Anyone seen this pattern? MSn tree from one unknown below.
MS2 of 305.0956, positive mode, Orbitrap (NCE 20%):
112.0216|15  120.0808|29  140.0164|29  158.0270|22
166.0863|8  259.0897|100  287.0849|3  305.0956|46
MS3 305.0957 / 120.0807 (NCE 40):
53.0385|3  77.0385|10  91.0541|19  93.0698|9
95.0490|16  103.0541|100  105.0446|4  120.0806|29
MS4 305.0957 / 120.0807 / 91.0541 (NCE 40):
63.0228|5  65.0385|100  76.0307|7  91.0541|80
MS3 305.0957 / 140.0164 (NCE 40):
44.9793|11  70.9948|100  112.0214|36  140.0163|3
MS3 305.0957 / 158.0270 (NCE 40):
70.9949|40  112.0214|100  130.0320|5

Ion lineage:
C15H17N2O3S+, minus C7H7NO3S gives C8H10N+, minus CH3N gives C7H7+
C15H17N2O3S+, minus C9H11NO2 gives C6H6NOS+
1. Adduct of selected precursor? [M+H]+
2. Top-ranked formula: C15H16N2O3S
3. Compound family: Amino acids, peptides, and analogues
4. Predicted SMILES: Cc1nc(CC(=O)NC(Cc2ccccc2)C(=O)O)cs1
5. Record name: EiM08-15093
